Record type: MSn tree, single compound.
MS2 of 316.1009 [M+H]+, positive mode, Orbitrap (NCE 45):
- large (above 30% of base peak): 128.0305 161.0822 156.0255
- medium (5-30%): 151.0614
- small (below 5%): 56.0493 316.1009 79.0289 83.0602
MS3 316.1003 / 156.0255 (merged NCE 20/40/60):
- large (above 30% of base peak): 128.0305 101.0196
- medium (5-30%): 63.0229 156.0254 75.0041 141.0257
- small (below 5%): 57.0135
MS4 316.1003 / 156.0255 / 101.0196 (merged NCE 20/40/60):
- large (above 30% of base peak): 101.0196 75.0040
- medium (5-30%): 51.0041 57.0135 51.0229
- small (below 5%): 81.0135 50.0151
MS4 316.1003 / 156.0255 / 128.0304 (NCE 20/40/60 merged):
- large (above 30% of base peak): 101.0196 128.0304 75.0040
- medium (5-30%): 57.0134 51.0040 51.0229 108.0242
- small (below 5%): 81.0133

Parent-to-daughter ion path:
C15H12F2N5O+, minus C8H8N4 gives C7H4F2NO+, minus C2HNO gives C5H3F2+
C15H12F2N5O+, minus C8H8N4 gives C7H4F2NO+, minus CO gives C6H4F2N+
Q: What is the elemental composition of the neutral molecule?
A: C15H11F2N5O
Q: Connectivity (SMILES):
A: O=C(Nc1ccc(F)c(F)c1)c1ccc2nnc(C3CC3)n2n1
Q: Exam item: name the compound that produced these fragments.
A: 3-cyclopropyl-N-(3,4-difluorophenyl)-[1,2,4]triazolo[4,3-b]pyridazine-6-carboxamide
